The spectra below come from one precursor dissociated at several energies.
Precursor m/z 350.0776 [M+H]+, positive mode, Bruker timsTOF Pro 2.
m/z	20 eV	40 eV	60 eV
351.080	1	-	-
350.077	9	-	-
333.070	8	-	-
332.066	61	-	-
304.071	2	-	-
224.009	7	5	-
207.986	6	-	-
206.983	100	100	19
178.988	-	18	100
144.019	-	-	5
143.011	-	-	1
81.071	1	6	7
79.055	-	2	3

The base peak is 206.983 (C8H3ClF3O+) when the collision energy is low and 178.988 (C7H3ClF3+) when it is high.
{"fragments": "332.066 C15H14ClF3NO2+, 206.983 C8H3ClF3O+, 178.988 C7H3ClF3+", "formula": "C15H15ClF3NO3", "smiles": "O=C(NC1CCC(C(=O)O)CC1)c1cc(Cl)cc(C(F)(F)F)c1", "name": "4-[3-chloro-5-(trifluoromethyl)benzamido]cyclohexane-1-carboxylic acid"}
